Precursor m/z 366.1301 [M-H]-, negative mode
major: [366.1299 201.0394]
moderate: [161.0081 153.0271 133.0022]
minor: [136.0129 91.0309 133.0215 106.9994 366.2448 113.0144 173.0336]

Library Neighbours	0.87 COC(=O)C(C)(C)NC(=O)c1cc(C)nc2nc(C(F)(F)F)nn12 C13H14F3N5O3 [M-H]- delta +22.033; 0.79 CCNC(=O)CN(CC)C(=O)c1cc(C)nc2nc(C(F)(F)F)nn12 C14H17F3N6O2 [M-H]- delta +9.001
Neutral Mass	367.1368
Formula	C15H16F3N7O
Fragments	201.0394 C7H4F3N4-
Smiles	Cc1cc(C(=O)NCCCc2cnn(C)c2)n2nc(C(F)(F)F)nc2n1
Instrument	Bruker timsTOF Pro 2
Collision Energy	stepped 20/40/60 eV
Ccs	180.3
